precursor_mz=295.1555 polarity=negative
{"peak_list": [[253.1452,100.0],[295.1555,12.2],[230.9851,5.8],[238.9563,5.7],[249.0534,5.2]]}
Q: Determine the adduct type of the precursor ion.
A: [M-H]-
Q: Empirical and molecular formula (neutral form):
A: C17H20N4O
Q: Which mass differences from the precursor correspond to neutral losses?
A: C2H2O (ketene) to 253.1452
Q: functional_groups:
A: amide, benzene ring, piperidine, pyrimidine
Q: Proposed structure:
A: O=C(C)N1CCC(Nc2cc(-c3ccccc3)ncn2)CC1
Q: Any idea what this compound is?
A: 1-{4-[(6-phenylpyrimidin-4-yl)amino]piperidin-1-yl}ethan-1-one
Q: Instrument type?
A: Orbitrap ID-X
Q: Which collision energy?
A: NCE 30%
